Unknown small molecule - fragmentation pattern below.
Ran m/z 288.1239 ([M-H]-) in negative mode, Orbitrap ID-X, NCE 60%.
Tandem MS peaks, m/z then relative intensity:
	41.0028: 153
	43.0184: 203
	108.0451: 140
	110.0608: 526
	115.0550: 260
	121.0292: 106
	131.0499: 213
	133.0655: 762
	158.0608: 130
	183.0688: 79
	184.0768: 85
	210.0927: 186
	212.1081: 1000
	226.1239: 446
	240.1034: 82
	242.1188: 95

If [M-H]- is correct, the neutral compound is 288.1239 + 1.0073 = 289.1312 Da.
Against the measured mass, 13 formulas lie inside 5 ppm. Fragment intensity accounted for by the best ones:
C16H19NO4 -0.8 ppm, 100%
C7H21FN5O4P -1.2 ppm, 81%
C10H20N5O3P +2.8 ppm, 83%
C9H16FN7O3 +4.5 ppm, 86%
C13H20FNO5 -4.8 ppm, 83%
Checked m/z 226.1239 again - fits C15H16NO- under C16H19NO4, nothing fits under C9H16FN7O3.
Given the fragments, C16H19NO4 is the most plausible formula (-0.8 ppm; RDBE 8).
Reading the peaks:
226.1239 C15H16NO-, loss of CH2O3
212.1081 C14H14NO-, loss of C2H4O3
210.0927 C14H12NO-, loss of C2H6O3
133.0655 C9H9O-, loss of C7H9NO3
131.0499 C9H7O-, loss of C7H11NO3
115.0550 C9H7-, loss of C7H11NO4
110.0608 C6H8NO-, loss of C10H10O3
43.0184 C2H3O-, loss of C14H15NO3
41.0028 C2HO-, loss of C14H17NO3
Substructure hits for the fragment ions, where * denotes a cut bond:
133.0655 *c1cccc2c1COCC2
131.0499 *c1cccc2c1COCC2
Output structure C1(C(=O)O)CCCCN1C(=O)c1cccc2c1COCC2, formula C16H19NO4.
